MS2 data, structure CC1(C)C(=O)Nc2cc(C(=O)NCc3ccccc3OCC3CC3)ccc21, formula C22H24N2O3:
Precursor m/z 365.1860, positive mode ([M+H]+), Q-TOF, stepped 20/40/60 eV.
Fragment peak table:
strong (>30%): 107.0499 119.0499 161.0969 162.0935 188.0715 205.0978 311.1403
medium (5-30%): 91.0551 133.0655 134.0972 160.0767 365.1870
